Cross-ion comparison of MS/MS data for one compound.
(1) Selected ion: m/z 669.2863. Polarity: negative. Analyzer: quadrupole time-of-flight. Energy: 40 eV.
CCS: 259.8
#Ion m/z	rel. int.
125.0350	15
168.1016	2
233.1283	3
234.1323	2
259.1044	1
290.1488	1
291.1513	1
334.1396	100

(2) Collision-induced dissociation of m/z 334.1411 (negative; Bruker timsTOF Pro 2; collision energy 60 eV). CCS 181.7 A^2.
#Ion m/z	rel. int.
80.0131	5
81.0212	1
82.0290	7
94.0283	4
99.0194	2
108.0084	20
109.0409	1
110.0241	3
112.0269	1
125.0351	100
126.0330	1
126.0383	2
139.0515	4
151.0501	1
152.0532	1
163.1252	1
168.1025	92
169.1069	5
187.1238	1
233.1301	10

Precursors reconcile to 335.1468 from 669.2863 as [2M-H]-, 335.1484 from 334.1411 as [M-H]-.
Composition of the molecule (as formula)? C16H21N3O5
Peak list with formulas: from the [M-H]- precursor, 168.1025 C9H14NO2-; 125.0351 C5H5N2O2-; 108.0084 C5H2NO2-; 82.0290 C4H4NO-; 80.0131 C4H2NO-
Identify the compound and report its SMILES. C1CCCC2CC(C(=O)O)N(C(=O)Cn3ccc(=O)n(C)c3=O)C12
